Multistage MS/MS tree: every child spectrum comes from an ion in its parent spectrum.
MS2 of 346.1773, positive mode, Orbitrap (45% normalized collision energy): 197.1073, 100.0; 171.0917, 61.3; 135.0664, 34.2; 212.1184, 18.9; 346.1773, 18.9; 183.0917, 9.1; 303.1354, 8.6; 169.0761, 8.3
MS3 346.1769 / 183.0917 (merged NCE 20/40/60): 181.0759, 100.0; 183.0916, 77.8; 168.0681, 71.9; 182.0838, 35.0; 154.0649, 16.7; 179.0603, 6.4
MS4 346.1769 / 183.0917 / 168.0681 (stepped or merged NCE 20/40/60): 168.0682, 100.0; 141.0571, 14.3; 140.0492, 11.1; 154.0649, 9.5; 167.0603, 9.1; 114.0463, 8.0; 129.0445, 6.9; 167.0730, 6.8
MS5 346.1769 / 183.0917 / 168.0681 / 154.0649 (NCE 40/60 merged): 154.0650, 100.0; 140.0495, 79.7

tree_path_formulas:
C19H20N7+, minus C7H9N5 gives C12H11N2+, minus CH3 gives C11H8N2+, minus N gives C11H8N+
- Precursor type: [M+H]+
- Which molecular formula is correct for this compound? C19H19N7
- Write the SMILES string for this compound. Cc1nnc2c(N3CCC(c4ccc5cccnc5n4)CC3)nccn12
